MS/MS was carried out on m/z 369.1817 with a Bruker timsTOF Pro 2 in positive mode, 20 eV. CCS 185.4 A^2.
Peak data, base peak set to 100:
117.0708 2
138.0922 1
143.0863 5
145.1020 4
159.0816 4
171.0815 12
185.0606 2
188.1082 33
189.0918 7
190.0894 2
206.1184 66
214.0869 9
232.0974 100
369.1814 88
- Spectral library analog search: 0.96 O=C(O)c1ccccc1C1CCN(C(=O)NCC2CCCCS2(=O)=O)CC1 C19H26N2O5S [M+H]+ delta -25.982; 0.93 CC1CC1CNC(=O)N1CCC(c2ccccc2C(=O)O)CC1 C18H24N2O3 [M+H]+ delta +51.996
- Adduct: [M+H]+
- Molecular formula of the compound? C21H24N2O4
- PRECURSOR_FORMULA: C21H25N2O4+
- Write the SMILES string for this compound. c1ccc(C2CCN(C(=O)NCCc3cccc(O)c3)CC2)c(C(=O)O)c1
